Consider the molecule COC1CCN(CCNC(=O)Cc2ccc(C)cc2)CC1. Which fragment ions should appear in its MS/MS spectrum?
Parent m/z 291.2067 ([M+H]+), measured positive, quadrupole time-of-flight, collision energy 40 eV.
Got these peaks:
176.1080=100.0, 105.0703=88.7, 142.1230=5.5, 84.0811=4.8, 132.0816=2.1, 79.0545=2.0
CCS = 175.0
